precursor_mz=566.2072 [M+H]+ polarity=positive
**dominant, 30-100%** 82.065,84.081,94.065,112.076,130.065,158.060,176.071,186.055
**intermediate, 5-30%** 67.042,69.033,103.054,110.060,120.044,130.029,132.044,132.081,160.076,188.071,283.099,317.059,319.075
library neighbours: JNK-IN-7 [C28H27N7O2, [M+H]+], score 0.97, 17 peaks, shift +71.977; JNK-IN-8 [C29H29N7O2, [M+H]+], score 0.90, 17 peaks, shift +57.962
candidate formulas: C25H33Cl2F4N5O (+0.2 ppm), C25H41Cl2F4NS2 (+1.0 ppm), C17H33F6N5O7S (-1.0 ppm), C31H28ClN7O2 (+1.1 ppm), C37H28FN3S (+2.0 ppm); 260 CHNOPSFCl formulas within 5 ppm
formula: C31H28ClN7O2
groups: amide, tertiary amine, aniline nitrogen, benzene ring, indole, pyrimidine, aryl chloride
name: THZ2
smiles: CN(C)CC=CC(=O)Nc1cccc(C(=O)Nc2cccc(Nc3ncc(Cl)c(-c4c[nH]c5ccccc45)n3)c2)c1
instrument: Orbitrap ID-X
collision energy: 60% (normalized)
